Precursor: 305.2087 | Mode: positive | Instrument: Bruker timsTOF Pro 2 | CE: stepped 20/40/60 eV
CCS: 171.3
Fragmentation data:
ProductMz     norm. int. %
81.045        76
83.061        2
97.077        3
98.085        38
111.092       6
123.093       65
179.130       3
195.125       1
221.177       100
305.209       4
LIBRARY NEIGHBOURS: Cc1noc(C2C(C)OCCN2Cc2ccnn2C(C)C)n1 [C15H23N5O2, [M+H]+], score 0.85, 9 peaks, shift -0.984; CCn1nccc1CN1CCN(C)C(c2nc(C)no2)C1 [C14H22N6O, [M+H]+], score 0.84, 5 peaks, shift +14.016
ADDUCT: [M+H]+
FORMULA: C15H24N6O
GROUPS: tertiary amine; piperazine; pyrazole
SMILES: Cc1noc(C2CN(Cc3ccnn3C(C)C)CCN2C)n1
